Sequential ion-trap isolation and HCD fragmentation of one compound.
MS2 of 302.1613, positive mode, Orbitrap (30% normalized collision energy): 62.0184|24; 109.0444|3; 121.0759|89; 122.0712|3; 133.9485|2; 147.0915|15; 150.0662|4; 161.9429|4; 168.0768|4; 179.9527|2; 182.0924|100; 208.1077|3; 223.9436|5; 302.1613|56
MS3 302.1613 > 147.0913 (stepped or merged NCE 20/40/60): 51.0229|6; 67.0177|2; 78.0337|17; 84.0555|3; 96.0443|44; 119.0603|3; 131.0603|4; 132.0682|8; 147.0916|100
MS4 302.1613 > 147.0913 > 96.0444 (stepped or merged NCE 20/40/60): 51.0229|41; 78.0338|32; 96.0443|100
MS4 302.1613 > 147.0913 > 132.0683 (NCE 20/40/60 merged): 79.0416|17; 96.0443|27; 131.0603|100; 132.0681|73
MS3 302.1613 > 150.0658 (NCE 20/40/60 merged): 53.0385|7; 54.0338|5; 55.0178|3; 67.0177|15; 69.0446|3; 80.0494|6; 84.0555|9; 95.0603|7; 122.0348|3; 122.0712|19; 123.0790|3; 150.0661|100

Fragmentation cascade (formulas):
C15H20N5O2+ -(C6H9N3O2)-> C9H11N2+ -(CH3)-> C8H8N2+
C15H20N5O2+ -(C8H12N2O)-> C7H8N3O+
ADDUCT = [M+H]+
FORMULA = C15H19N5O2
SMILES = c1ccc(N2CCN(c3nc(=O)cc(COC)[nH]3)CC2)nc1
